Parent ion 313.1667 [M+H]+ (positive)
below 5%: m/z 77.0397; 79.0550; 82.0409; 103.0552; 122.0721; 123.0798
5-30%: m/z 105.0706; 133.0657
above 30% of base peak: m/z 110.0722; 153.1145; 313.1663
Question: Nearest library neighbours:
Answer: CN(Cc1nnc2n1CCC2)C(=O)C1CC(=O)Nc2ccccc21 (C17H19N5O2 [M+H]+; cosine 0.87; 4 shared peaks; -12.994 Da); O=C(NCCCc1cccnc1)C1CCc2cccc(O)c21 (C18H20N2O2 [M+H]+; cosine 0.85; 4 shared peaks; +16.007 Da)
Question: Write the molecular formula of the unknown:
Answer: C17H20N4O2
Question: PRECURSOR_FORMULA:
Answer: C17H21N4O2+
Question: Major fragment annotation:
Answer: 153.1145 C7H13N4+, 133.0657 C9H9O+, 110.0722 C5H8N3+
Question: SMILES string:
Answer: CN(Cc1nnc2n1CCC2)C(=O)C1CCOc2ccccc21
Question: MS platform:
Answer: Bruker timsTOF Pro 2
Question: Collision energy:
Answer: stepped 20/40/60 eV
Question: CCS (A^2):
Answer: 171.7
